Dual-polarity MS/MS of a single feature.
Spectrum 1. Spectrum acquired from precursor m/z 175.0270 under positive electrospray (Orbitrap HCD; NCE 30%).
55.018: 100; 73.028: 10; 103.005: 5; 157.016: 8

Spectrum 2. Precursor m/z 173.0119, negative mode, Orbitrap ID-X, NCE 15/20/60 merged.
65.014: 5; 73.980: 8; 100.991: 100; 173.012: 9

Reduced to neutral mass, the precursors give 174.0197 from 175.0270 as [M+H]+; 174.0192 from 173.0119 as [M-H]-.
{"formula": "C6H7ClN2O2", "fragments": "from the [M+H]+ precursor, 157.016 C6H6ClN2O+, 103.005 C3H4ClN2+, 73.028 C3H5O2+, 55.018 C3H3O+", "smiles": "n1(CCC(=O)O)cc(Cl)cn1"}
